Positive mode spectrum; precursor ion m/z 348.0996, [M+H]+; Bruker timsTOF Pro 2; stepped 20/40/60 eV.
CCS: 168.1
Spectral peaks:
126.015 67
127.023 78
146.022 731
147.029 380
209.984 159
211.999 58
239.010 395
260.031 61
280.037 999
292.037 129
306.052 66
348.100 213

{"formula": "C14H16F3N3O2S", "smiles": "CC(C1CC1)N(CCC#N)S(=O)(=O)c1ccc(C(F)(F)F)nc1"}
